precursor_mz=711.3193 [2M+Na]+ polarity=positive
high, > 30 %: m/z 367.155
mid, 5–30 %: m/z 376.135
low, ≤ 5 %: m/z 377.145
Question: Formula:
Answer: C18H21FN4O2
Question: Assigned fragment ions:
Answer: 367.155 C18H21FN4NaO2+
Question: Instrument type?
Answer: Bruker timsTOF Pro 2
Question: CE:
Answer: 20 eV
Question: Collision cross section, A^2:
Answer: 271.4
